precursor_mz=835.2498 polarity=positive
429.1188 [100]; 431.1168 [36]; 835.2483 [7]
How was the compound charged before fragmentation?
[2M+Na]+
neutral_monoisotopic_mass:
406.1295
Which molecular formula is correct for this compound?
C20H23ClN2O5
Label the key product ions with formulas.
429.1188 C20H23ClN2NaO5+
Rings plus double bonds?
10
Instrument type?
Bruker timsTOF Pro 2
Which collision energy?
20 eV
CCS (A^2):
270.9
